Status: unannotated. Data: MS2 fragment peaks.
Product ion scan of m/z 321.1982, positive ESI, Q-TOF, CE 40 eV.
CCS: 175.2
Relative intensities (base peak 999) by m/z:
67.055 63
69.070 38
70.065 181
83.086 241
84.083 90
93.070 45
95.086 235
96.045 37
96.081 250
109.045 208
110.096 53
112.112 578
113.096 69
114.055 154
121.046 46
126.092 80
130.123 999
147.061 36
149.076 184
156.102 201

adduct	[M+H]+
formula	C18H25FN2O2
smiles	c1(C2(CNC(=O)N3CCC(C)(CO)CC3)CC2)ccccc1F
